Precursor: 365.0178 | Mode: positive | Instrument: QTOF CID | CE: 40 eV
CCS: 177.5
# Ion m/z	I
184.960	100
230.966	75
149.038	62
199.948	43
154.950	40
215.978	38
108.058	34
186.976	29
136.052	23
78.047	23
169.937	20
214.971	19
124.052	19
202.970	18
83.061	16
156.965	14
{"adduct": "[M+H]+", "neutral_mass": "364.0092", "precursor_ion": "C12H18BrN2O4S+", "fragments": "215.978 C8H9BrO2+; 199.948 C7H5BrO2+; 184.960 C7H6BrO+; 154.950 C6H4Br+; 108.058 C7H8O+", "formula": "C12H17BrN2O4S", "rdbe": "5", "groups": "methoxy; primary amine; sulfonamide; benzene ring; pyrrolidine; aryl bromide", "smiles": "COc1cc(OC)c(S(=O)(=O)N2CCC(N)C2)cc1Br"}
